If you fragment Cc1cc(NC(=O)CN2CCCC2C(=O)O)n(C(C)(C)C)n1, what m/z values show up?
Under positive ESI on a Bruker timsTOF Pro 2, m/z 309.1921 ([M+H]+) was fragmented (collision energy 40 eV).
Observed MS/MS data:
mass 70.067 h 5
mass 82.066 h 6
mass 98.073 h 12
mass 100.077 h 66
mass 128.071 h 100
mass 138.067 h 18
mass 150.104 h 2
mass 162.104 h 3
mass 179.130 h 5
mass 207.125 h 20
